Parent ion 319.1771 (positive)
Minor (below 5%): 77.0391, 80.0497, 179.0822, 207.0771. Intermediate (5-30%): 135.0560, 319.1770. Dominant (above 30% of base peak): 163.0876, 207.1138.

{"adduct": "[M+H]+", "formula": "C16H22N4O3", "rdbe": "8", "smiles": "CCn1nc(C(=O)N2CC(O)(CC#N)C2)c2c1C(C)OC(C)C2", "instrument": "Bruker timsTOF Pro 2", "collision_energy": "20/40/60 eV combined", "ccs": "177.0"}
